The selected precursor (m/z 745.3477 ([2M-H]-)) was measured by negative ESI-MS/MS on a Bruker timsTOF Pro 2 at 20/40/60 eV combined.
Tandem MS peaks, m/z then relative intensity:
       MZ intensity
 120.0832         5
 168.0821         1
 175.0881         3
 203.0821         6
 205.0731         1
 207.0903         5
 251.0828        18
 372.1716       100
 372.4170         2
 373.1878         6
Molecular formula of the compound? C23H23N3O2
Main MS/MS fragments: 372.1716 C23H22N3O2-, 251.0828 C15H11N2O2-, 203.0821 C11H11N2O2-, 175.0881 C10H11N2O-, 120.0832 C8H10N-
Please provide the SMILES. CCc1ccccc1NC(=O)CNC(=O)c1ccc(-c2ccccc2)nc1C
